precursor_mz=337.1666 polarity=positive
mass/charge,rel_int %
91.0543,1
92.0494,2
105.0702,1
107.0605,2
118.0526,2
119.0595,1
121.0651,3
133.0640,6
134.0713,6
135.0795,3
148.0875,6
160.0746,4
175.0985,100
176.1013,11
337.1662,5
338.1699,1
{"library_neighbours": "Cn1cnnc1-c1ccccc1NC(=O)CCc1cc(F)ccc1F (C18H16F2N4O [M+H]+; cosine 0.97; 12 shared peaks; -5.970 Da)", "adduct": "[M+H]+", "neutral_mass": "336.1586", "candidate_formulas": "C19H20N4O2 (+2.1 ppm), C11H21F5N4O2 (+2.5 ppm), C14H18F2N8 (-8.7 ppm), C9H24N10S2 (-10.0 ppm); 44 CHNOPSFCl formulas within 10 ppm", "formula": "C19H20N4O2", "fragments": "175.0985 C9H11N4+; 160.0746 C10H10NO+; 133.0640 C9H9O+", "groups": "amide, methoxy, benzene ring", "smiles": "COc1cccc(CCC(=O)Nc2ccccc2-c2nncn2C)c1", "instrument": "Bruker timsTOF Pro 2", "collision_energy": "stepped 20/40/60 eV", "ccs": "171.7"}
